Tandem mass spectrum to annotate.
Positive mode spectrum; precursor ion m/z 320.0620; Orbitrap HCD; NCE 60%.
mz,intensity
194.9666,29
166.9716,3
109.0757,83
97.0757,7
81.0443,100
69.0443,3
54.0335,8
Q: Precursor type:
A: [M+H]+
Q: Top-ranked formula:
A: C15H14ClN3OS
Q: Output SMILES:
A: CCn1cc(CNC(=O)c2sc3ccccc3c2Cl)cn1
